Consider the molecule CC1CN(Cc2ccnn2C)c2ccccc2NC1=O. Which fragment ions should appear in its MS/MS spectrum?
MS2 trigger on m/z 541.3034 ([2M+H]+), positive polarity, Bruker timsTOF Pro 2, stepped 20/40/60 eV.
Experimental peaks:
- above 30% of base peak: 95.061 271.156
- below 5%: 97.077 189.104
Collision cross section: 224.6
